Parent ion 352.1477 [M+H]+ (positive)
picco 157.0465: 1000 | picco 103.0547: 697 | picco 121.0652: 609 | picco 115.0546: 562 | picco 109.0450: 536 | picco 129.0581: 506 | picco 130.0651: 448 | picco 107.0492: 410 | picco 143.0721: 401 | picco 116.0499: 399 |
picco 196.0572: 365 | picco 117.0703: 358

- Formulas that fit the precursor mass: C15H24F2NO4P (-1.9 ppm), C17H19F2N3O3 (+2.8 ppm), C9H24ClF2N7OS (-4.4 ppm); 64 CHNOPSFCl formulas within 10 ppm
- Which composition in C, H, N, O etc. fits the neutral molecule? C17H19F2N3O3
- Formula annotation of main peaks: 196.0572 C10H8F2NO+; 157.0465 C8H7F2O+; 130.0651 C9H8N+; 121.0652 C8H9O+; 115.0546 C9H7+; 109.0450 C7H6F+; 107.0492 C7H7O+; 103.0547 C8H7+
- Best-matching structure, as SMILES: FC(F)Oc1cccc(C2CN(Cc3noc(C4CC4)n3)CCO2)c1
- Which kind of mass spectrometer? Bruker timsTOF Pro 2
- Collision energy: 60 eV
- Collision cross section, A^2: 186.8
